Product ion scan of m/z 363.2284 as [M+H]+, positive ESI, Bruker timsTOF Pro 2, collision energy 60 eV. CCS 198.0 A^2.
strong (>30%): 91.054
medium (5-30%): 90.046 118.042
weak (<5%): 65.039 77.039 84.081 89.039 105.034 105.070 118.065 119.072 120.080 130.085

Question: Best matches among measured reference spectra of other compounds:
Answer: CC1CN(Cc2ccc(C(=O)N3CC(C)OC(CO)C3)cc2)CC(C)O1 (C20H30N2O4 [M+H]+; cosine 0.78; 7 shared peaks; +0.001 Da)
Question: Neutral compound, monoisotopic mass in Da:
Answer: 362.2206
Question: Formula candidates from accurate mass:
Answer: C20H30N2O4 (+1.6 ppm), C17H31FN2O5 (-1.6 ppm), C13H27F5N6 (-1.7 ppm), C19H35ClO4 (-3.5 ppm), C14H31N6O3P (+4.4 ppm); 32 CHNOPSFCl formulas within 10 ppm
Question: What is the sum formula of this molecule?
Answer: C20H30N2O4
Question: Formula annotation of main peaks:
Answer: 118.042 C8H6O+; 91.054 C7H7+; 90.046 C7H6+
Question: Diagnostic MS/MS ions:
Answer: 105.034 = benzoyl; 91.054 = benzyl/tropylium
Question: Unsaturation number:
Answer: 7
Question: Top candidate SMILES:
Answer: CCC(C)N(CC(=O)O)C(=O)c1ccc(CN2CC(C)OC(C)C2)cc1
